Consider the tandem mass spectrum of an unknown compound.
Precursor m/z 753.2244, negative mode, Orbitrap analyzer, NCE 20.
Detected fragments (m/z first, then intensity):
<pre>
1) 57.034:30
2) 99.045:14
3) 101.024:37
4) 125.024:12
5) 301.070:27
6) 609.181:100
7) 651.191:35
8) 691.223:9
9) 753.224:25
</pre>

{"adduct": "[M-H]-", "formula": "C34H42O19", "class": "Flavonoids / Flavonoid glycosides", "smiles": "COc1cc(C2CC(=O)c3c(O)cc(OC4OC(COC(=O)CC(C)(O)CC(=O)O)C(O)C(O)C4OC4OC(C)C(O)C(O)C4O)cc3O2)ccc1O"}
